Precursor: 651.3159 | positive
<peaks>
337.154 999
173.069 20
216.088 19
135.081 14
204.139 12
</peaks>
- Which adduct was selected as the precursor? [2M+Na]+
- Chemical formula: C18H22N2O3
- Elemental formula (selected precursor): C36H44N4NaO6+
- Structure, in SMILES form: c1c(C2CCCN2C(=O)COc2ccc(C)cc2C)noc1C
- MS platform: Bruker timsTOF Pro 2
- Which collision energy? 20/40/60 eV combined
- CCS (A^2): 248.5
